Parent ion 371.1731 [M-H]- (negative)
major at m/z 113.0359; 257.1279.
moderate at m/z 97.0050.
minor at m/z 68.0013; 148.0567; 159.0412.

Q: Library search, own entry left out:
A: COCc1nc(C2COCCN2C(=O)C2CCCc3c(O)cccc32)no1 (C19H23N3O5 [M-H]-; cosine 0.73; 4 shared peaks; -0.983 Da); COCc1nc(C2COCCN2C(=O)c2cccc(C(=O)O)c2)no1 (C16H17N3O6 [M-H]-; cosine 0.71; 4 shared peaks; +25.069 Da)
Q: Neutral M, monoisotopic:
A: 372.1798
Q: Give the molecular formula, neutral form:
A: C19H24N4O4
Q: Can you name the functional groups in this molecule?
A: amide, methoxy, benzene ring
Q: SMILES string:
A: COCc1nc(C2CCCCCN2C(=O)c2cccc(NC(C)=O)c2)no1
Q: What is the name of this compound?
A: N-(3-{2-[5-(methoxymethyl)-1,2,4-oxadiazol-3-yl]azepane-1-carbonyl}phenyl)acetamide
Q: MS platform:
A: Bruker timsTOF Pro 2
Q: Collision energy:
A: 40 eV
Q: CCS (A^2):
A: 187.5
